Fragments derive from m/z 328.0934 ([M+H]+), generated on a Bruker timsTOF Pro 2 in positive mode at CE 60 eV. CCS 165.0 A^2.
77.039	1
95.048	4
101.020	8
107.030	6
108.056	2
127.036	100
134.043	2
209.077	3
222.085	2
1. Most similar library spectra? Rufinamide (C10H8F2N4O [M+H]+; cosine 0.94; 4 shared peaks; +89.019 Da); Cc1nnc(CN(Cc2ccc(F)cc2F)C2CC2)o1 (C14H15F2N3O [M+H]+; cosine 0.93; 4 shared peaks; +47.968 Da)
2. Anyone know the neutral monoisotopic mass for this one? 327.0853
3. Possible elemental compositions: C6H17ClF3N7OS (+1.6 ppm), C8H14F5N3O5 (+2.3 ppm), C14H15F2N3O2S (+2.5 ppm), C10H18ClN3O7 (+8.5 ppm), C19H15F2NS (-9.8 ppm); 70 CHNOPSFCl formulas within 10 ppm
4. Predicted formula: C14H15F2N3O2S
5. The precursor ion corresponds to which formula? C14H16F2N3O2S+
6. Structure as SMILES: O=S(=O)(Cc1ccc(F)cc1F)c1nnc2n1CCCCC2
